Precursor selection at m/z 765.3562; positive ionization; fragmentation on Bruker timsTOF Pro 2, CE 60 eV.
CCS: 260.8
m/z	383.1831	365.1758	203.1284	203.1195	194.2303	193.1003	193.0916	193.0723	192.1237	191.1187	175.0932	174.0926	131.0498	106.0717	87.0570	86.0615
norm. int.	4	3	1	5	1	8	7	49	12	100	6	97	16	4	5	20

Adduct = [2M+H]+
Formula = C19H22N6O3
Smiles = C1(=O)CC(c2ccccc2)N(Cc2nc3c(=O)n(C)c(=O)n(C)c3[nH]2)CCN1
